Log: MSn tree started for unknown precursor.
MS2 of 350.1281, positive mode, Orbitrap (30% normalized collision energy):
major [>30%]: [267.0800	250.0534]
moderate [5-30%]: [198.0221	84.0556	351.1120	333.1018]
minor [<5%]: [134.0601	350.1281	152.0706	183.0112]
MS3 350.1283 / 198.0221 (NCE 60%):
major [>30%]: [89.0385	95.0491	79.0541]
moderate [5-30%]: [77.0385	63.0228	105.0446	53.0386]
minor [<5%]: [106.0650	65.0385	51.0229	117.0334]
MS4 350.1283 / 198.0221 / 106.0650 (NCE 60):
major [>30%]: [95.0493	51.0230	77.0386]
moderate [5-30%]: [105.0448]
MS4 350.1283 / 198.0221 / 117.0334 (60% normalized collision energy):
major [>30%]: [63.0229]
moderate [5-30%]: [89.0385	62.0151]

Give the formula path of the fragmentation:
C15H20N5O3S+, minus C7H12N4 gives C8H8NO3S+, minus CO3S gives C7H8N+
C15H20N5O3S+, minus C7H12N4 gives C8H8NO3S+, minus H3NO2S gives C8H5O+
ADDUCT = [M+H]+
FORMULA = C15H19N5O3S
SMILES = Cc1ccc(S(=O)(=O)N2CCCC2c2nncn2C)cc1C(N)=O
